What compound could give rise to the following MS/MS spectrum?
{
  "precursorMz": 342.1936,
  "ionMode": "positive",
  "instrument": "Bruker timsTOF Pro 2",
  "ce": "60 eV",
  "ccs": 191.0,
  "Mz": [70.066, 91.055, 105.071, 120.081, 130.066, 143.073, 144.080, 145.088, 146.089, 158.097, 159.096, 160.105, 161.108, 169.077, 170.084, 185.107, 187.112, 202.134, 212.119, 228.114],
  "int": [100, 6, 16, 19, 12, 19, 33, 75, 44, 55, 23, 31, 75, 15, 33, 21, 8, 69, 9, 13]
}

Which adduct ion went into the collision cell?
[M+H]+
What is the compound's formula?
C18H23N5O2
Resolved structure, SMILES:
Cc1cc(C)cc(-n2nc(NC(=O)C3CCCN3C(N)=O)cc2C)c1
Identified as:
(2S)-N2-[1-(3,5-dimethylphenyl)-5-methyl-1H-pyrazol-3-yl]pyrrolidine-1,2-dicarboxamide
